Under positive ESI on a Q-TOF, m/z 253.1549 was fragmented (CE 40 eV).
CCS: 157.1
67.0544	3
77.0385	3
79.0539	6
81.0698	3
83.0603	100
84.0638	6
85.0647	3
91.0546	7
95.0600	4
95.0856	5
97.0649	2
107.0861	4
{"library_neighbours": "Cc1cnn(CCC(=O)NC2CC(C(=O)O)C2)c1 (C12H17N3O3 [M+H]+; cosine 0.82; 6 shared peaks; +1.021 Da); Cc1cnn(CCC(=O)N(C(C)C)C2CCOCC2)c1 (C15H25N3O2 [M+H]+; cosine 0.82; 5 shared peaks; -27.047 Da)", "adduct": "[M+H]+", "candidate_formulas": "C13H20N2O3 (+0.9 ppm), C8H21ClN6O (+4.3 ppm), C11H17FN6 (-8.9 ppm), C13H20F4 (-9.9 ppm); 10 CHNOPSFCl formulas within 10 ppm", "formula": "C13H20N2O3", "rdbe": "5", "smiles": "Cc1cnn(C(C)(CC2CCOCC2)C(=O)O)c1"}
